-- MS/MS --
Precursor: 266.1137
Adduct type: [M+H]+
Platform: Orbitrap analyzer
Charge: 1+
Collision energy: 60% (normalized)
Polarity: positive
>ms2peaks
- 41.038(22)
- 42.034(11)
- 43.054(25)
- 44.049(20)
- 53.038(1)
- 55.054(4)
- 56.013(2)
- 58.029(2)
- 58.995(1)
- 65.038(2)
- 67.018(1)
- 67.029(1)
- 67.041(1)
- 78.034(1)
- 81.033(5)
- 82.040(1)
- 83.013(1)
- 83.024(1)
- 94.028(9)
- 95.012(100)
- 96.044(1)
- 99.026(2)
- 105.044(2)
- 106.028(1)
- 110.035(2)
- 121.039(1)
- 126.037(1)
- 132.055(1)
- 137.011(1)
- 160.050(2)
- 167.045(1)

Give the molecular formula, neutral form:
C12H15N3O4
Inferred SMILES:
c1(-c2ccco2)nc(CNC(=O)COCCC)no1
